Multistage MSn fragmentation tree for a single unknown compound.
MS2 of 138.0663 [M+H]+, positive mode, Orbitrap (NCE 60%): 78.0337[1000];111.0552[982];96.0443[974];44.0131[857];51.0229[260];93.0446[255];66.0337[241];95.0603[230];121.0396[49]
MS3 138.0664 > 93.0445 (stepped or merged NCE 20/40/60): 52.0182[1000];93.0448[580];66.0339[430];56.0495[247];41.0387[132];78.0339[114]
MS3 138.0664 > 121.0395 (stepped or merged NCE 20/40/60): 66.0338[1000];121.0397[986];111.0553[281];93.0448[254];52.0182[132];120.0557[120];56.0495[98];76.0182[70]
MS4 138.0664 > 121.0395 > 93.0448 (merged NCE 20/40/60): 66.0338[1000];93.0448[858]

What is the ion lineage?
C6H8N3O+ -(CH3NO)-> C5H5N2+
C6H8N3O+ -(H3N)-> C6H5N2O+ -(CO)-> C5H5N2+
Elemental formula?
C6H7N3O
Q: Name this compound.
6-aminonicotinamide
Output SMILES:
NC(=O)c1ccc(N)nc1
Has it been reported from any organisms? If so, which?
Escherichia coli
